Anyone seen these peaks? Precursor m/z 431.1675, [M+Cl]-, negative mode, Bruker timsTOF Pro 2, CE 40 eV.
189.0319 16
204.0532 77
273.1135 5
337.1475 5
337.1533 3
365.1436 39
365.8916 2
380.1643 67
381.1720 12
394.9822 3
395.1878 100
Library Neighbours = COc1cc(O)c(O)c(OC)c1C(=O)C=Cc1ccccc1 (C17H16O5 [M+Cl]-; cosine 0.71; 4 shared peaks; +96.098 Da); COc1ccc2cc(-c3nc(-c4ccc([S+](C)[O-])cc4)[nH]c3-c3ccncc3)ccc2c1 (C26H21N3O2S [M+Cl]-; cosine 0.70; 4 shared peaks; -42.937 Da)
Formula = C19H26F2N4O3
Neutral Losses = ClH (hydrogen chloride) to 395.1878
Name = 2-{[4-(2,2-difluoroethyl)-3-ethylpiperazin-1-yl]methyl}-6,7-dimethoxy-3,4-dihydroquinazolin-4-one
Smiles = CCC1CN(Cc2nc3cc(OC)c(OC)cc3c(=O)[nH]2)CCN1CC(F)F
